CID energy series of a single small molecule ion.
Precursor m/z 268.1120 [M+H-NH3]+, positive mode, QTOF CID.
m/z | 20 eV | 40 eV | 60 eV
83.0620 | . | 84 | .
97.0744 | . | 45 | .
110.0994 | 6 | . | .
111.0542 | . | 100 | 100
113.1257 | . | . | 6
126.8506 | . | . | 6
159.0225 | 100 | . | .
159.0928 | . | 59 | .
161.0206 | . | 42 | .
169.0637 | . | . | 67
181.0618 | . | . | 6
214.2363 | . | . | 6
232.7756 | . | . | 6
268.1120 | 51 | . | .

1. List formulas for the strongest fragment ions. 159.0225 C5H7N2O2S+; 97.0744 C5H9N2+; 83.0620 C4H7N2+
2. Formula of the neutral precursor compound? C12H20N4O2S
3. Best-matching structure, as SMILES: Cc1cnn(C)c1S(=O)(=O)N1CC(N)C2(CCC2)C1
